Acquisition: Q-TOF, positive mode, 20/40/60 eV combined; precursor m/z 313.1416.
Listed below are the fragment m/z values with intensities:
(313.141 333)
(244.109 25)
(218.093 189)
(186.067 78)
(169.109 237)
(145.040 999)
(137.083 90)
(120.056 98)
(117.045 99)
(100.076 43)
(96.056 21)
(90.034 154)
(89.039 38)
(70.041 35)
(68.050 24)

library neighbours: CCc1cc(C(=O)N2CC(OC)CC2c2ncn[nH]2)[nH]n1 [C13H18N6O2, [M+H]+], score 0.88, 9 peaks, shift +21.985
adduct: [M+H]+
neutral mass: 312.1335
candidate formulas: C13H25ClO6 (+1.1 ppm), C15H16N6O2 (+2.7 ppm), C9H18F2N6O4 (-4.6 ppm); 44 CHNOPSFCl formulas within 10 ppm
formula: C15H16N6O2
fragments: 218.093 C11H12N3O2+; 169.109 C7H13N4O+; 145.040 C8H5N2O+; 120.056 C6H6N3+; 117.045 C7H5N2+
smiles: COC1CC(c2ncn[nH]2)N(C(=O)c2n[nH]c3ccccc23)C1
